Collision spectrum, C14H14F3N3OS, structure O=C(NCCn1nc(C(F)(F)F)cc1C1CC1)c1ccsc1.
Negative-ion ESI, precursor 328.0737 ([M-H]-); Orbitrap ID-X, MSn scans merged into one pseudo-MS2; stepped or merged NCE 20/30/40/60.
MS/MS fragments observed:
# strong (over 30%)
107.030 175.049 [C7H6F3N2-]
# medium (5 to 30%)
127.036
# weak (up to 5%)
87.024 155.043 [C7H5F2N2-] 328.074 [C14H13F3N3OS-]
